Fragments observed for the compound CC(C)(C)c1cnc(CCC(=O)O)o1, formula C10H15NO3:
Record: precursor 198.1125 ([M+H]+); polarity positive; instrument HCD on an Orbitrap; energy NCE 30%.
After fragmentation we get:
81.0700, 100 / 180.1019, 45 [C10H14NO2+] / 100.0394, 29 / 198.1124, 15 [C10H16NO3+] / 162.0914, 13 [C10H12NO+] / 98.0966, 11 [C6H12N+] / 134.0965, 9 [C9H12N+] / 79.0543, 8 / 135.0805, 6 [C9H11O+] / 152.1070, 4 [C9H14NO+] / 112.0394, 2 [C5H6NO2+] / 138.0915, 2 [C8H12NO+] / 84.0445, 2 [C4H6NO+]
